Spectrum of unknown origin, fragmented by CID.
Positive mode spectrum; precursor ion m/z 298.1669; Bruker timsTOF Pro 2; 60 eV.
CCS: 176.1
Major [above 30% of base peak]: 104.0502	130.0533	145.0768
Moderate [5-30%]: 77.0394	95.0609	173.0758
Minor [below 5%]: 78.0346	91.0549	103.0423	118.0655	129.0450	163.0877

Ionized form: [M+H]+. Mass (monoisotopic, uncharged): 297.1590. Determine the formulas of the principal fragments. 145.0768 C9H9N2+, 130.0533 C8H6N2+, 95.0609 C5H7N2+, 77.0394 C6H5+. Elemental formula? C16H19N5O. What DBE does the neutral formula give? 10. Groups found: amide; benzene ring; imidazole. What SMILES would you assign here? Cc1nc2cc(C(=O)N(C)Cc3nccn3C)ccc2n1C.
